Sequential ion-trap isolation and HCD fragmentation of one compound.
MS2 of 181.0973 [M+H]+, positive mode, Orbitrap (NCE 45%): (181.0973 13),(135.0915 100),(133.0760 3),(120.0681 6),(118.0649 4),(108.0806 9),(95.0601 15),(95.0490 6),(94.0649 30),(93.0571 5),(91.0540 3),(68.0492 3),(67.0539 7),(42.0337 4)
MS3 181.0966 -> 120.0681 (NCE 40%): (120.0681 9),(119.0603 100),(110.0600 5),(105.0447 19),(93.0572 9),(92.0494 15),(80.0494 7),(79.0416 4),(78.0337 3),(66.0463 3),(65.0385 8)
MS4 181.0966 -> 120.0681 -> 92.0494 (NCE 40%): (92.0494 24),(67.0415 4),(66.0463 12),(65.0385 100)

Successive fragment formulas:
C9H13N2O2+ -(C2H5O2)-> C7H8N2+ -(CH2N)-> C6H6N+
formula: C9H12N2O2
smiles: Cn1ncc2c1CC(C(=O)O)CC2
